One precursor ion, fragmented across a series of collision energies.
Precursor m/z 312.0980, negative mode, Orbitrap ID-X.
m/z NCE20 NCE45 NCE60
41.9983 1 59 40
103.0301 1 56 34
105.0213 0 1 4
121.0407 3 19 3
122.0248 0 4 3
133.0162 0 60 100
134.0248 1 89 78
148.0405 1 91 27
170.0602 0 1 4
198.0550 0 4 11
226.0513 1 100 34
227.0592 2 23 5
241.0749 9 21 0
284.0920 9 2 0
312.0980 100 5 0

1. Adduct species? [M-H]-
2. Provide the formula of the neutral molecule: C16H15N3O4
3. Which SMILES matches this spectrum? COc1cc(C=NNC(=O)c2ccncc2)ccc1OC(C)=O
